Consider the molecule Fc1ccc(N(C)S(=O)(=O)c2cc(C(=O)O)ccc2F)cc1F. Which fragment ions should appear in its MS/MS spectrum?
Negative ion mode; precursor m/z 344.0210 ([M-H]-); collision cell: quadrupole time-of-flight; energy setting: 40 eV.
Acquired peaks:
strong (>30%): 142.0475 [C7H6F2N-]
medium (5-30%): 94.0237 157.9839 [C6H3FO2S-]
weak (<5%): 216.0635 113.0208 [C6H3F2-] 140.0316 [C7H4F2N-]
